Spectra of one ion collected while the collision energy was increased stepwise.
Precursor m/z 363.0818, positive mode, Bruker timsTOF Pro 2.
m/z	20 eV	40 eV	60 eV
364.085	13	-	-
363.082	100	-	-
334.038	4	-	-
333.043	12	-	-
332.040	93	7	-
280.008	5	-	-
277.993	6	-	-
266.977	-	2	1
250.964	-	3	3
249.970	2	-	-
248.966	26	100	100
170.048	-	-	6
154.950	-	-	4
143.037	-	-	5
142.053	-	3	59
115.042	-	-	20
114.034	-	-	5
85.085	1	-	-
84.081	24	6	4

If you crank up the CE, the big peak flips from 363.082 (C16H20BrN4O+) to 248.966 (C10H6BrN2O+).
1. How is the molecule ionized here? [M+H]+
2. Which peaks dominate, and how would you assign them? 332.040 C15H15BrN3O+; 248.966 C10H6BrN2O+; 142.053 C9H6N2+; 84.081 C5H10N+
3. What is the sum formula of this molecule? C16H19BrN4O
4. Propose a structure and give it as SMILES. C1CCC(NC)CN1C(=O)c1ccn(-c2cccc(Br)c2)n1
